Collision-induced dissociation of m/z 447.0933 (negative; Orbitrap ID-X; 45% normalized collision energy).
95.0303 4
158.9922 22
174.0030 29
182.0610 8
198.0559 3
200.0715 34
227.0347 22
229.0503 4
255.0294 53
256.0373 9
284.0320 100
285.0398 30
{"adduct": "[M-H]-", "formula": "C21H20O11", "neutral_losses": "C6H10O5 (an anhydrohexose) to 285.0398", "class": "Flavonoid glycosides", "np_class": "Shikimates and Phenylpropanoids > Flavonoids > Flavonols", "name": "Astragalin", "smiles": "O=c1c(OC2OC(CO)C(O)C(O)C2O)c(-c2ccc(O)cc2)oc2cc(O)cc(O)c12", "reported_from": "Camellia sinensis, Phaseolus vulgaris and 535 more"}
